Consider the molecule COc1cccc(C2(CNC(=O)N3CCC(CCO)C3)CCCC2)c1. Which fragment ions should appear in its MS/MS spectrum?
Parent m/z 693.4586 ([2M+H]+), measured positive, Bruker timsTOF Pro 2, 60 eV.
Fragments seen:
major (above 30% of base peak)	116.107 [C6H14NO+], 142.087 [C7H12NO2+], 99.081 [C6H11O+]
moderate (5-30%)	159.114 [C7H15N2O2+], 82.066 [C5H8N+], 82.031, 114.093
minor (below 5%)	232.135 [C14H18NO2+], 124.075 [C7H10NO+], 81.071 [C6H9+]
